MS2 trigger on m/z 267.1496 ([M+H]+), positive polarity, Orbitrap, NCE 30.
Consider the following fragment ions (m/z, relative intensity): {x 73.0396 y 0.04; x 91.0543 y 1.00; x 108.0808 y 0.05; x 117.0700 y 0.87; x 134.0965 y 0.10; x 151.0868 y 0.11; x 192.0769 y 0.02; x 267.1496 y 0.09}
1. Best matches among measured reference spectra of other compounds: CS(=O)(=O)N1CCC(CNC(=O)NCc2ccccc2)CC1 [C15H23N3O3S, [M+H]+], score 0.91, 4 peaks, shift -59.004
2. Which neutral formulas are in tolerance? C17H18N2O (+1.5 ppm), C14H19FN2O2 (-2.8 ppm), C7H16F2N8O (+3.0 ppm), C9H22N4O3S (+4.0 ppm); 6 CHNOPSFCl formulas within 5 ppm
3. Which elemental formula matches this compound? C17H18N2O
4. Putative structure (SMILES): O=C(NCc1ccccc1)NC1Cc2ccccc2C1
5. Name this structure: 1-benzyl-3-(2,3-dihydro-1H-inden-2-yl)urea
